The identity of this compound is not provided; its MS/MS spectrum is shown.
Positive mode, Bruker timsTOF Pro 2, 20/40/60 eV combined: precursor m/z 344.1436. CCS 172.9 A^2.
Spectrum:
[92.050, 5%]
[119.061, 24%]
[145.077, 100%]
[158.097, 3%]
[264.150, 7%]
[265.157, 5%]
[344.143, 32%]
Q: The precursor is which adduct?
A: [M+H]+
Q: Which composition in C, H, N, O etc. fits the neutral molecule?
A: C18H21N3O2S
Q: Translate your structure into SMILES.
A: Cc1ccc2nc(CNc3cccc(CS(C)(=O)=O)c3C)cn2c1
